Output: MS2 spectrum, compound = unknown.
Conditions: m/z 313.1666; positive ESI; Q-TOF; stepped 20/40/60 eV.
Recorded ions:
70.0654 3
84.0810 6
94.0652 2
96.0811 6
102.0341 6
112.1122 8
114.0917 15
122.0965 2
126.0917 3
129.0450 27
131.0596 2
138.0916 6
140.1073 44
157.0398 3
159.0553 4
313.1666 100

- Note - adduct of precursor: [M+H]+
- Which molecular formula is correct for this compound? C17H20N4O2
- Give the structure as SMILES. O=C(NCC1CN2CCCC2CO1)c1cnc2ccccc2n1
